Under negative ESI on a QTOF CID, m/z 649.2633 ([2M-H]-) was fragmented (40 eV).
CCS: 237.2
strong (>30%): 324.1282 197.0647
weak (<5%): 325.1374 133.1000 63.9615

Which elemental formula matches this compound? C16H23NO4S
Structure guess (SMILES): Cc1cc(C)c(C)c(S(=O)(=O)N2CCCCC2C(=O)O)c1C
